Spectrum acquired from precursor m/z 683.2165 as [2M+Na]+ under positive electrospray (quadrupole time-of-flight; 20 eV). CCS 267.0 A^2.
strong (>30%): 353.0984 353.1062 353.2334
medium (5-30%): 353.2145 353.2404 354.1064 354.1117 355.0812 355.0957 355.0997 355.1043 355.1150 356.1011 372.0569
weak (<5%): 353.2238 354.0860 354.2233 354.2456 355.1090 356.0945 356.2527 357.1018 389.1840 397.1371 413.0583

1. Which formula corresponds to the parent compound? C18H19ClN2O2
